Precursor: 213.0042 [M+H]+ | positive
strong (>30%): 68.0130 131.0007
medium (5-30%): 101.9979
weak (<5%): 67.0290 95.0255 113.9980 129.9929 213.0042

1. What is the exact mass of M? 211.9964
2. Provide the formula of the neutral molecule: C6H4ClF3N2O
3. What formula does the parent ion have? C6H5ClF3N2O+
4. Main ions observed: 131.0007 C4H4ClN2O+; 129.9929 C4H3ClN2O+; 101.9979 C3H3ClN2+
5. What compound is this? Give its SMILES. FC(F)(F)COc1cnnc(Cl)c1
6. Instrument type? Orbitrap ID-X
7. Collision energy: NCE 60%
